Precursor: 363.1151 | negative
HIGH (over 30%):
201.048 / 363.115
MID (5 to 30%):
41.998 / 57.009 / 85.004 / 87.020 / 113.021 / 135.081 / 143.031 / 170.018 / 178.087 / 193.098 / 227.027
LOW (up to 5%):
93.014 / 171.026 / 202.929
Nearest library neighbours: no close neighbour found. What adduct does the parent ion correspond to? [M-H]-. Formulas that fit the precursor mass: C14H27Cl2FO5 (+1.2 ppm), C13H21FN4O5S (+1.9 ppm), C11H26FN2O6PS (-2.6 ppm), C18H18F2N2O4 (-3.0 ppm), C16H17F5N2O2 (+3.7 ppm); 57 CHNOPSFCl formulas within 5 ppm. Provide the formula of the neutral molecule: C18H18F2N2O4. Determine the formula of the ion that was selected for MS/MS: C18H17F2N2O4-. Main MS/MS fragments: 201.048 C8H7F2N2O2-; 135.081 C9H11O-; 41.998 CNO-. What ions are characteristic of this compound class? 41.998 = cyanate. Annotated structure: CCc1c(C(=O)NNC(=O)C(O)c2cc(F)cc(F)c2)ccc(O)c1C. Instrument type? Orbitrap ID-X. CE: NCE 20/30/60 merged.
